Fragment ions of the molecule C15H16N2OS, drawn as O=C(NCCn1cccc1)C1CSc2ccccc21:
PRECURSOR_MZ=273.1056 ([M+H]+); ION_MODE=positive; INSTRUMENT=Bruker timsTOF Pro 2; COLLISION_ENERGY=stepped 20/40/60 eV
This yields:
91.054; 46 = C7H7+ | 111.092; 9 = C6H11N2+ | 135.027; 100 = C8H7S+ | 137.023; 6 | 206.064; 38 = C11H12NOS+ | 273.106; 9 = C15H17N2OS+
